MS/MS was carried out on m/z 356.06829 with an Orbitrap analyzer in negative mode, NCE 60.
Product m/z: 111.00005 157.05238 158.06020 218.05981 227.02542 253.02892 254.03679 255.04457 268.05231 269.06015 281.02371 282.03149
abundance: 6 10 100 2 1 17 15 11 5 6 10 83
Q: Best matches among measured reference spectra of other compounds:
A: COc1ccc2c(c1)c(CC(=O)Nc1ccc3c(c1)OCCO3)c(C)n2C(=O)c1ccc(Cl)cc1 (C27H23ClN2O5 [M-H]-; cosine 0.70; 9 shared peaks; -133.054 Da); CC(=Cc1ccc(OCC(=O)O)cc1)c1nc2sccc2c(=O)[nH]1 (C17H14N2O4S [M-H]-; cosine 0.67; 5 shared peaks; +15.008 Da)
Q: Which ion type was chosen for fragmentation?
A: [M-H]-
Q: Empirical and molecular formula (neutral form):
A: C19H16ClNO4
Q: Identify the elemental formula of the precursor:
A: C19H15ClNO4-
Q: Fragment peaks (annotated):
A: 282.03149 C16H9ClNO2-; 254.03679 C15H9ClNO-; 158.06020 C10H8NO-
Q: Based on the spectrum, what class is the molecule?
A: Indoles and derivatives / Benzoylindoles
Q: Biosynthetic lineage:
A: Alkaloids; Tryptophan alkaloids; Carboline alkaloids
Q: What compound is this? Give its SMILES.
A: COc1ccc2c(c1)c(CC(=O)O)c(C)n2C(=O)c1ccc(Cl)cc1
Q: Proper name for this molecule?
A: indomethacin
Q: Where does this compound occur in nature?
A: Penicillium purpurogenum, Penicillium chrysogenum
